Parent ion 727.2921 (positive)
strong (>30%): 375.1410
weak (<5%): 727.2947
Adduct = [2M+Na]+
Formula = C17H19F3N4O
Precursor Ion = C34H38F6N8NaO2+
Rdbe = 9
Instrument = Bruker timsTOF Pro 2
Collision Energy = 20/40/60 eV combined
Ccs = 257.8
